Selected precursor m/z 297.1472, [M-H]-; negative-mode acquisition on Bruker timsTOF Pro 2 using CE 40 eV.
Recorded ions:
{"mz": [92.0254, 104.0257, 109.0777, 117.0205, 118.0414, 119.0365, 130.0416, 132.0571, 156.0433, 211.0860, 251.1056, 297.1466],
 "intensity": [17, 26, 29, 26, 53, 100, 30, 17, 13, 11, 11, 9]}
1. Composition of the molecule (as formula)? C15H18N6O
2. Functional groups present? aniline nitrogen, nitrile, pyrazole
3. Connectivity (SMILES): Cc1nn(C)c(C)c1C1OCCC1Nc1cnc(C#N)cn1
